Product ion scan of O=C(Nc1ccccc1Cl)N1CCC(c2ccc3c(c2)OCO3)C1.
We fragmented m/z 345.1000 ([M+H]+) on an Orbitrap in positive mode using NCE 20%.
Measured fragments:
+++, over 30%: 192.1016; 345.0991 | ++, 5 to 30%: 117.0696; 149.0231; 175.0752; 218.0810 | +, up to 5%: 70.0649; 128.0259; 145.0645
